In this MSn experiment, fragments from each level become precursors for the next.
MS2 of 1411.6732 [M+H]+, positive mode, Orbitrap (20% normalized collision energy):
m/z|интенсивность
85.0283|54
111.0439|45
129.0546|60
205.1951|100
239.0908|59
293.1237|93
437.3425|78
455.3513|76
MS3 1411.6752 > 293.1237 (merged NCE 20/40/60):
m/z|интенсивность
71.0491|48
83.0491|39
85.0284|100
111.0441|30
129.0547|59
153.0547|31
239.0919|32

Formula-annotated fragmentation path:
C66H107O32+ -(C54H86O24)-> C12H21O8+
Candidate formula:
C66H106O32
Putative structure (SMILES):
O=C(O)C1OC(OC2CCC3(C)C(CCC4(C)C3CC=C3C5CC(C)(C)CCC5(C(=O)OC5OC(CO)C(O)C(O)C5OC5OC(C)C(OC6OC(C)C(O)C(O)C6O)C(O)C5O)CCC34C)C2(C)CO)C(OC2OC(CO)C(O)C(OC3OC(C)C(O)C(O)C3O)C2O)C(O)C1O
